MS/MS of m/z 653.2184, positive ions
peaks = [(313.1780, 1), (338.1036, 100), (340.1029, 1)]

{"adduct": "[2M+Na]+", "formula": "C14H21NO5S", "fragments": "338.1036 C14H21NNaO5S+", "instrument": "Bruker timsTOF Pro 2", "collision_energy": "40 eV", "ccs": "242.8"}
